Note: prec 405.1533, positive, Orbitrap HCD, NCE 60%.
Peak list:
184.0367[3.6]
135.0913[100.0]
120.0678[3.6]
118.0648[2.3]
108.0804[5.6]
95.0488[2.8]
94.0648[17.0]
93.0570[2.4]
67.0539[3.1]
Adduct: [M+H]+
Formula: C20H19F3N4O2
Smiles: Cc1oc(-c2cccc(C(F)(F)F)c2)nc1C(=O)NC1CCCc2nn(C)cc21
